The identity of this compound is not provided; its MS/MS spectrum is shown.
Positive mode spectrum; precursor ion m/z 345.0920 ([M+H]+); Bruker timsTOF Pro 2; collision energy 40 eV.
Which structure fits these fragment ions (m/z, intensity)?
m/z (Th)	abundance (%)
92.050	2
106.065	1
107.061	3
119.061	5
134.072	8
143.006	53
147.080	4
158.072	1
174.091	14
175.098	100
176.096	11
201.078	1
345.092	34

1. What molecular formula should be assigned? C17H14ClFN4O
2. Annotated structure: Cc1nc(-c2cccc(NC(=O)Cc3ccc(F)cc3Cl)c2)n[nH]1
3. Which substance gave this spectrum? 2-(2-chloro-4-fluorophenyl)-N-[3-(5-methyl-1H-1,2,4-triazol-3-yl)phenyl]acetamide
